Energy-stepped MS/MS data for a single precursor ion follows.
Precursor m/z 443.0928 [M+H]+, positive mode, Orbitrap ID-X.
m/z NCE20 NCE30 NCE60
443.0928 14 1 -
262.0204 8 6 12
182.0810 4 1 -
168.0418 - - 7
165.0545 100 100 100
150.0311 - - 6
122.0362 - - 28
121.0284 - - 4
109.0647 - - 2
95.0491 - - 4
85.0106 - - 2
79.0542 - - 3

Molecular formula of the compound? C21H19ClN4O3S
Enter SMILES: COc1cccc(C(=O)NCCc2csc3nc(-c4ccc(Cl)cc4)nn23)c1OC
